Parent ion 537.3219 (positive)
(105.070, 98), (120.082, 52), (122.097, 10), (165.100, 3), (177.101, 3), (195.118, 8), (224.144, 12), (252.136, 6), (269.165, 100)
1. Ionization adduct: [2M+H]+
2. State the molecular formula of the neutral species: C17H20N2O
3. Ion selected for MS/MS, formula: C34H41N4O2+
4. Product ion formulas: 269.165 C17H21N2O+, 224.144 C16H18N+, 177.101 C10H13N2O+, 122.097 C8H12N+, 120.082 C8H10N+, 105.070 C8H9+
5. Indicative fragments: 120.082 = phenylalanine immonium
6. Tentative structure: Cc1ccc(CNC(=O)C(N)Cc2ccccc2)cc1
7. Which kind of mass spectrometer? Bruker timsTOF Pro 2
8. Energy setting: 40 eV
9. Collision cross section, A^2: 230.0
